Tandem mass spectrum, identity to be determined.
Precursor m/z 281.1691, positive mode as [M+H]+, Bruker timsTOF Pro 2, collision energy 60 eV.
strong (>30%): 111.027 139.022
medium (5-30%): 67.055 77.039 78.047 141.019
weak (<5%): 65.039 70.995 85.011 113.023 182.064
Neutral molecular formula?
C15H24N2OS
Assigned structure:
Cc1cc(C(=O)NCCN2CCCCCC2)c(C)s1
